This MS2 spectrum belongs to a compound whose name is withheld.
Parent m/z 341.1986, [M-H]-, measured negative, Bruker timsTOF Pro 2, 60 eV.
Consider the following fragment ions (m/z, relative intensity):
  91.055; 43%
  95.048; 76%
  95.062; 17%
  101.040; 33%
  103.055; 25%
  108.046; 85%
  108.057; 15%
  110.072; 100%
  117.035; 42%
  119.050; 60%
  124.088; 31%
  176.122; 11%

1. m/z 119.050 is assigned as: C8H7O-
2. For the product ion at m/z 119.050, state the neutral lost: C11H18N4O
3. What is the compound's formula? C19H26N4O2
4. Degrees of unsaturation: 9
5. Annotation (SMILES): Cc1cc(N2CCCC(NC(=O)C(O)Cc3ccccc3)C2)n(C)n1
